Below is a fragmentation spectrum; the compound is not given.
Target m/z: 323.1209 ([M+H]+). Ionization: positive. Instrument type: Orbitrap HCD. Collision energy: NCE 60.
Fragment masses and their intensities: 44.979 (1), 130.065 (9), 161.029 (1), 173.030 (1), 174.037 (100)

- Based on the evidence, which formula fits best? C19H18N2OS
- Give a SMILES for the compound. Cc1cccc(C)c1NC(=O)CSc1cccc2cccnc12
